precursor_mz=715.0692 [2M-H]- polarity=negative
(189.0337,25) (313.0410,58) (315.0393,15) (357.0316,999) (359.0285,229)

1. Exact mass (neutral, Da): 358.0390
2. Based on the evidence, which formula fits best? C14H15ClN2O5S
3. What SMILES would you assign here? Cc1c(C(=O)O)cc(Cl)cc1S(=O)(=O)N1CC(=O)N(C2CC2)C1
4. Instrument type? Bruker timsTOF Pro 2
5. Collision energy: 20 eV
6. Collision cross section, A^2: 253.3
